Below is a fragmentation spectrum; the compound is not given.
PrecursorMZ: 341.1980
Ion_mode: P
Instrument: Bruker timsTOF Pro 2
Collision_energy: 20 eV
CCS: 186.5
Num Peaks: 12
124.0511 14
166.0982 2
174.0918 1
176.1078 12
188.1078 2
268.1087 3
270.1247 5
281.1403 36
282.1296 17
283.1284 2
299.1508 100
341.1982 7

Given [M+H]+, one obtains M = 341.1980 - 1.0073 = 340.1907 Da.
We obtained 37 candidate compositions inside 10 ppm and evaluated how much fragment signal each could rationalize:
C10H26FN8O2P +2.0 ppm, 82%
C19H24N4O2 +2.3 ppm, 90%
C9H22F2N10O2 +3.5 ppm, 82%
C11H28N6O4S +4.3 ppm, 74%
C14H25ClN8 +4.9 ppm, 88%
C19H24N4O2 or C14H25ClN8? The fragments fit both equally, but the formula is C19H24N4O2 (+2.3 ppm, RDBE 10).
Fragment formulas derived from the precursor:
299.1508 C16H19N4O2+, loss of propene (C3H6)
281.1403 C16H17N4O+, loss of C3H8O
270.1247 C15H16N3O2+, loss of C4H9N
176.1078 C11H14NO+, loss of C8H11N3O
124.0511 C5H6N3O+, loss of C14H19NO
ID: CC(C)Oc1nccnc1NCC1CC(=O)N(C)C1c1ccccc1  FORMULA: C19H24N4O2
Stereochemical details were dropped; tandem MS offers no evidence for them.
